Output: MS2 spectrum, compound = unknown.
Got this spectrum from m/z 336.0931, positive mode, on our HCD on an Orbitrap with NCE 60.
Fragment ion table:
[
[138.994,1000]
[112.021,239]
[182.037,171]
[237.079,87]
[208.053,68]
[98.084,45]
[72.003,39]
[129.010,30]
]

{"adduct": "[M+H]+", "formula": "C16H18ClN3OS", "smiles": "Cc1csc(CN2CCN(C(=O)c3cccc(Cl)c3)CC2)n1"}
